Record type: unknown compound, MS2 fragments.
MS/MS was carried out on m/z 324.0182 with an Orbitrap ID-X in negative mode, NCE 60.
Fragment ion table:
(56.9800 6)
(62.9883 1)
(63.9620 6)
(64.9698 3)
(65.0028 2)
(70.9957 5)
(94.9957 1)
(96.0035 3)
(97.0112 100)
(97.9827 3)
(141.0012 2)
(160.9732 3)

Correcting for [M-H]-, the parent compound comes out at 324.0182 + 1.0073 = 325.0255 Da.
Elemental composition C11H13F2NO4S2 (+0.2 ppm, RDBE 5), picked from 45 formulas within 5 ppm.
Proposed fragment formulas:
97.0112 C5H5S-, loss of C6H7F2NO4S
63.9620 O2S-, loss of C11H12F2NO2S
Compound: Cc1ccsc1S(=O)(=O)N1CCC(C(=O)O)C(F)(F)C1; Formula: C11H13F2NO4S2
